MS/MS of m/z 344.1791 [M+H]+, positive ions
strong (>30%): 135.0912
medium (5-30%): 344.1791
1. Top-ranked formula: C19H25N3OS
2. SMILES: Cn1nc(CN(C(=O)Cc2cccs2)C2CCCC2)c2c1CCC2
3. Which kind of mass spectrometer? Orbitrap ID-X
4. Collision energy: 20% (normalized)
